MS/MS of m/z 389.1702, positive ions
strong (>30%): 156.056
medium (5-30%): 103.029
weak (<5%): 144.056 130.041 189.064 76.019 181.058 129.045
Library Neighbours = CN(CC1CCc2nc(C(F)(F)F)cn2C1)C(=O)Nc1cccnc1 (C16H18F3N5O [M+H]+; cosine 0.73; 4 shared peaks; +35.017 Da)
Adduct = [M+H]+
Formula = C19H19F3N6
Fragments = 156.056 C9H6N3+, 144.056 C8H6N3+
Groups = tertiary amine, nitrile, pyridine, imidazole, trifluoromethyl
Smiles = CN(Cc1cnc2ccc(C#N)cn12)CC1CCc2nc(C(F)(F)F)cn2C1
Instrument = Bruker timsTOF Pro 2
Collision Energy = 60 eV
Ccs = 180.2
